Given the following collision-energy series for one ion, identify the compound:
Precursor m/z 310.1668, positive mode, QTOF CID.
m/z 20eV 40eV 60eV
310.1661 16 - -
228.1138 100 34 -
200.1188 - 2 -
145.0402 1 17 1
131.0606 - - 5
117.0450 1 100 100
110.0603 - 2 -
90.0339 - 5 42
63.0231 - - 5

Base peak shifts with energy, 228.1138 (C13H14N3O+) first, then 117.0450 (C7H5N2+) at the top of the ramp.
Precursor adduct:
[M+H]+
Major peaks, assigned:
228.1138 C13H14N3O+; 145.0402 C8H5N2O+; 117.0450 C7H5N2+; 90.0339 C6H4N+
Chemical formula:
C17H19N5O
What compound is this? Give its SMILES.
Cc1cnn(CC2CCCN2C(=O)c2ccc(C#N)c(C)n2)c1
Identity:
2-methyl-6-{2-[(4-methyl-1H-pyrazol-1-yl)methyl]pyrrolidine-1-carbonyl}pyridine-3-carbonitrile
